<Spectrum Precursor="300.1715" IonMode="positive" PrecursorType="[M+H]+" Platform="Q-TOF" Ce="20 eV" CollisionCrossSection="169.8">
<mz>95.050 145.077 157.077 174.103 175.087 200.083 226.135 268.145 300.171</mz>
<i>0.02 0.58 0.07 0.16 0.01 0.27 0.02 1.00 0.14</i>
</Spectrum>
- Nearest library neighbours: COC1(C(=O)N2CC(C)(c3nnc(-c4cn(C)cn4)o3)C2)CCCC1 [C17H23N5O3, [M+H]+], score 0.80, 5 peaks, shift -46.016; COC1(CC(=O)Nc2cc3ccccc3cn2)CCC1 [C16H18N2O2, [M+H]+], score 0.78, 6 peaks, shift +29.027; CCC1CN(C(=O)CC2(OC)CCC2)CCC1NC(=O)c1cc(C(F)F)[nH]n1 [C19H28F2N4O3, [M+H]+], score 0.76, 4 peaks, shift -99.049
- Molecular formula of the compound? C17H21N3O2
- Which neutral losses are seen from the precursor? CH4O (methanol) to 268.145
- Substance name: 1-[3-(1H-1,3-benzodiazol-2-yl)azetidin-1-yl]-2-(1-methoxycyclobutyl)ethan-1-one
- Canonical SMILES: COC1(CC(=O)N2CC(c3nc4ccccc4[nH]3)C2)CCC1
